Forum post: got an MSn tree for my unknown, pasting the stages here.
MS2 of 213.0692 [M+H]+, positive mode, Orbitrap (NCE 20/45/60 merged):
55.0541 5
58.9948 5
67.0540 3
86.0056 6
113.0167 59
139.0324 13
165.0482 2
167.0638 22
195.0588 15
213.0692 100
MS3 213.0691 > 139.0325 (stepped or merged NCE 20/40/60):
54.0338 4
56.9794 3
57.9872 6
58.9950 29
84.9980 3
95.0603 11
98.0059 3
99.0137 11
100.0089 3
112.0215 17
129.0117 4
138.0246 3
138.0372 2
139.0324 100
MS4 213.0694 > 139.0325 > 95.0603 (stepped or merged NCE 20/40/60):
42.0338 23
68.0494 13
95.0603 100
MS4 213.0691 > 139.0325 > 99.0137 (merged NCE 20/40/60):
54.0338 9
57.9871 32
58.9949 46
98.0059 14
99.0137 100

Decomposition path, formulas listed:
C9H13N2O2S+ -(C3H6O2)-> C6H7N2S+ -(CS)-> C5H7N2+
C9H13N2O2S+ -(C3H6O2)-> C6H7N2S+ -(C2H2N)-> C4H5NS+
1. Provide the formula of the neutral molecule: C9H12N2O2S
2. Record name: 1-(1,3-thiazol-2-yl)piperidine-4-carboxylic Acid
3. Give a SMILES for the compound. O=C(O)C1CCN(c2nccs2)CC1
